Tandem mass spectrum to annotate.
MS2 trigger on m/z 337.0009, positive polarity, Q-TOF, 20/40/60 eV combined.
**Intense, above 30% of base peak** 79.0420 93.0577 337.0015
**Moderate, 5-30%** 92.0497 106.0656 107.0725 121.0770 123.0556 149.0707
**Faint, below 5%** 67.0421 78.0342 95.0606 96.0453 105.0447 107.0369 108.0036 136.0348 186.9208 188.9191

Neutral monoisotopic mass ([M+H]+): 337.0009 - 1.0073 = 335.9936 Da
Allowing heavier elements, C14H13BrN2OS fits at +1.3 ppm (RDBE 9).
Fragments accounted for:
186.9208 C6H4BrS+, loss of C8H10N2O
149.0707 C8H9N2O+, loss of C6H5BrS
123.0556 C6H7N2O+, loss of C8H7BrS
121.0770 C7H9N2+, loss of C7H5BrOS
107.0369 C6H5NO+, loss of C8H9BrNS
79.0420 C5H5N+, loss of C9H9BrNOS
Annotated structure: N-{2-[(4-bromophenyl)sulfanyl]ethyl}pyridine-4-carboxamide (C14H13BrN2OS), O=C(NCCSc1ccc(Br)cc1)c1ccncc1
